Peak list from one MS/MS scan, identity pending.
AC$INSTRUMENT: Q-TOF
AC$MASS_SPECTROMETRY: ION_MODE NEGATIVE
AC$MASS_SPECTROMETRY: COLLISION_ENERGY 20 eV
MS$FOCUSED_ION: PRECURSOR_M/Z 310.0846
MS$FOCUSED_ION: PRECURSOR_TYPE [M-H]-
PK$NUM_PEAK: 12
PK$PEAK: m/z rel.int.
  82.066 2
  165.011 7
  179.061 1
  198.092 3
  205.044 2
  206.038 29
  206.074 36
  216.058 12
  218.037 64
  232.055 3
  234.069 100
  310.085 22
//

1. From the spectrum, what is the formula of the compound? C15H18ClNO4
2. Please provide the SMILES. C(=O)(c1cc(Cl)ccc1C)N1CCCC1(COC)C(=O)O
